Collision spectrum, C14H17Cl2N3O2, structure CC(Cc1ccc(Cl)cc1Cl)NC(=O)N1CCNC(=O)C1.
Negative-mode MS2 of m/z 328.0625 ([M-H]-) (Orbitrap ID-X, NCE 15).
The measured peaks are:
(41.998 4) [CNO-],(99.056 5) [C4H7N2O-],(158.977 75) [C7H5Cl2-],(168.077 100) [C7H10N3O2-],(328.062 11) [C14H16Cl2N3O2-]
